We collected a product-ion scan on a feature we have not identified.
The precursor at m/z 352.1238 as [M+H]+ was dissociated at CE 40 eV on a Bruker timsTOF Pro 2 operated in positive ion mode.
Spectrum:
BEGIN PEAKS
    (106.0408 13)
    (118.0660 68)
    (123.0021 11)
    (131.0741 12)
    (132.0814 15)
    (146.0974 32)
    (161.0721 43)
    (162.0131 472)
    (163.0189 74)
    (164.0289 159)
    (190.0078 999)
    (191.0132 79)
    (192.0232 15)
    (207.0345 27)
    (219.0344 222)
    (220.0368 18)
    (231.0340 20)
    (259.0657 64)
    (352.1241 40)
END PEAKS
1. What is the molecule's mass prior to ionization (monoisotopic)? 351.1154
2. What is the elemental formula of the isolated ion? C18H18N5OS+
3. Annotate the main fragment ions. 259.0657 C12H11N4OS+, 219.0344 C9H7N4OS+, 190.0078 C8H4N3OS+, 164.0289 C7H6N3S+, 162.0131 C7H4N3S+, 161.0721 C9H9N2O+, 146.0974 C10H12N+, 118.0660 C8H8N+
4. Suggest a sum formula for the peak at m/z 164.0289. C7H6N3S+
5. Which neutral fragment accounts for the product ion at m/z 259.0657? C6H7N
6. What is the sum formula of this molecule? C18H17N5OS
7. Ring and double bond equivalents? 13
8. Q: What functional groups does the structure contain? amide; aniline nitrogen; benzene ring; pyrrolidine; thiazole; pyrimidine
9. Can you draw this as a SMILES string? O=C(c1cnc(-c2ncccn2)s1)N1CCC(Nc2ccccc2)C1
